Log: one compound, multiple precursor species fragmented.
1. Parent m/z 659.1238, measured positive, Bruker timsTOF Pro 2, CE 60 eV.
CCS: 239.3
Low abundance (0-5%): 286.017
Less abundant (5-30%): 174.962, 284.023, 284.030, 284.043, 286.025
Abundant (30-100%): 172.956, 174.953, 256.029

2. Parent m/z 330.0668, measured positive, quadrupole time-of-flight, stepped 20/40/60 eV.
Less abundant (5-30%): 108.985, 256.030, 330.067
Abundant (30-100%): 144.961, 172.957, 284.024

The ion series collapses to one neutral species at 329.0583 from 659.1238 as [2M+H]+; 329.0595 from 330.0668 as [M+H]+.
Give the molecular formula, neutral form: C15H17Cl2NO3
Major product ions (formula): from the [2M+H]+ precursor, 284.023 C13H12Cl2NO2+, 256.029 C12H12Cl2NO+, 172.956 C7H3Cl2O+
Can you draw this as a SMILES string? CCOC(=O)C1CCCN(C(=O)c2cc(Cl)cc(Cl)c2)C1
